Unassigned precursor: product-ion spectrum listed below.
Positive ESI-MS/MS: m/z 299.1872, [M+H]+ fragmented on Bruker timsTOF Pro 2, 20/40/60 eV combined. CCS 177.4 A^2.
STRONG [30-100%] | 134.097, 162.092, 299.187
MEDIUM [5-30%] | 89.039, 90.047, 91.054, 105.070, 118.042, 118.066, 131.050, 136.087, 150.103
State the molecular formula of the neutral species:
C17H22N4O
Molecular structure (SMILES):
CCN(Cc1ccc(C(=O)N(C)C)cc1)c1nccc(C)n1
